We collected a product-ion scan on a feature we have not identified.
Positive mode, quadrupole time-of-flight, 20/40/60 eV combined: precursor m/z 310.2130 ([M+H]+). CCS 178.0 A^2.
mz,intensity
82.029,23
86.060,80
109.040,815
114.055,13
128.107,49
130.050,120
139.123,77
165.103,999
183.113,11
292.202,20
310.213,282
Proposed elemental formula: C16H27N3O3
Which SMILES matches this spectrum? CCCCn1cc(C(=O)N2CCOCC2CC(C)O)c(C)n1
Molecule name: 1-[4-(1-butyl-3-methyl-1H-pyrazole-4-carbonyl)morpholin-3-yl]propan-2-ol
